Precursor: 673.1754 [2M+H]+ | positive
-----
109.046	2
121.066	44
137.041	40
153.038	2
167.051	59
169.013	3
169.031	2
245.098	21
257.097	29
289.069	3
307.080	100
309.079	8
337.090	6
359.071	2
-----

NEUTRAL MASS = 336.0832
FORMULA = C17H17FO4S
FRAGMENTS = 337.090 C17H18FO4S+, 307.080 C16H16FO3S+, 289.069 C16H14FO2S+
GROUPS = methoxy; benzene ring; aryl fluoride
SMILES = COc1cccc(CS(=O)Cc2cc(F)cc3c2OCOC3)c1
INSTRUMENT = Bruker timsTOF Pro 2
COLLISION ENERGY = 40 eV
CCS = 244.7
